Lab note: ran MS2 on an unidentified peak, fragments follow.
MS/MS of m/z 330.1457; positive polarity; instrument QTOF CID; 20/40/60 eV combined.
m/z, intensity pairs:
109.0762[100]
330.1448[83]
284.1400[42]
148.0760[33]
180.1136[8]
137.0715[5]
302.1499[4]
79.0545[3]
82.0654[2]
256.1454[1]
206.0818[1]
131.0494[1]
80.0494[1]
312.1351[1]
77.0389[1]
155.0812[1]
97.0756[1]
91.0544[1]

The [M+H]+ assignment implies a neutral mass of 330.1457 - 1.0073 = 329.1384 Da.
Formula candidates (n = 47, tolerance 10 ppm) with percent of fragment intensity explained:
C14H20FN3O5 -0.8 ppm, 100%
C17H19N3O4 +2.6 ppm, 100%
C12H20ClN7O2 +5.2 ppm, 100%
Fragment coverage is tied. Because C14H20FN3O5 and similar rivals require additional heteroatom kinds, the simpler C17H19N3O4 is chosen (+2.6 ppm; RDBE 10).
Peak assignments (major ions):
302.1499 C16H20N3O3+, loss of carbon monoxide (CO)
284.1400 C16H18N3O2+, loss of formic acid (or H2O + CO) (CH2O2)
180.1136 C9H14N3O+, loss of C8H6O3
148.0760 C9H10NO+, loss of C8H10N2O3
137.0715 C7H9N2O+, loss of C10H11NO3
109.0762 C6H9N2+, loss of C11H11NO4
It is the C17H19N3O4 compound drawn as Cc1cc(C)n(CC(=O)N2CCOc3ccccc3C2C(=O)O)n1.
